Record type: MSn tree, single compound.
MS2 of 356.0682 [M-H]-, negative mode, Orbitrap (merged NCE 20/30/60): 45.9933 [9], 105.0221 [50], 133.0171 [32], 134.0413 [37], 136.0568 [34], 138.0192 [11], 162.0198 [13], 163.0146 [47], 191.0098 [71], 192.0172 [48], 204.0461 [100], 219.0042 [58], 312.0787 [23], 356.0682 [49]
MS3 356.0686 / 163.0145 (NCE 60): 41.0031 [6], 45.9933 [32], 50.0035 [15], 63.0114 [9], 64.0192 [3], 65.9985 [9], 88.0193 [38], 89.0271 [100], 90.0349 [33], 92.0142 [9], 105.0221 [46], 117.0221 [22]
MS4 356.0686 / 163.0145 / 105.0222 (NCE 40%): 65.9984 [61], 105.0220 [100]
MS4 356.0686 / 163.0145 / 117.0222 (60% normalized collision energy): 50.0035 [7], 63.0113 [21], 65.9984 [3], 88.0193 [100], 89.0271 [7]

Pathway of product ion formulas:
C17H11FN3O5-, minus C10H8FNO2 gives C7H3N2O3-, minus CNO2 gives C6H3NO-
C17H11FN3O5-, minus C10H8FNO2 gives C7H3N2O3-, minus NO2 gives C7H3NO-
Elemental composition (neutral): C17H12FN3O5
What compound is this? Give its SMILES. O=C(Cn1c(=O)oc2cc([N+](=O)[O-])ccc21)N1CCc2ccc(F)cc21
